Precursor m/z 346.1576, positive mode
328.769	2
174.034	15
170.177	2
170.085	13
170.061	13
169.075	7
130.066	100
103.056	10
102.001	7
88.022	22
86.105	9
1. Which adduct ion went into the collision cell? [M+H]+
2. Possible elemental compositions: C18H23N3O2S (-2.2 ppm), C18H20F5N (-3.7 ppm), C13H21ClFN7O (+6.7 ppm), C15H22ClF2N5 (-8.3 ppm), C13H29ClNO5P (+9.1 ppm); 58 CHNOPSFCl formulas within 10 ppm
3. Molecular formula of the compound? C18H23N3O2S
4. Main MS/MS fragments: 170.085 C11H10N2+; 170.061 C11H8NO+; 130.066 C9H8N+; 102.001 C3H4NOS+; 88.022 C3H6NS+
5. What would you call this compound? N-(butan-2-yl)-3-[2-(1H-indol-3-yl)acetyl]-1,3-thiazolidine-4-carboxamide
6. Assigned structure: CCC(C)NC(=O)C1CSCN1C(=O)Cc1c[nH]c2ccccc12
7. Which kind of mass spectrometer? Bruker timsTOF Pro 2
8. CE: 40 eV
9. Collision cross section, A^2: 181.1
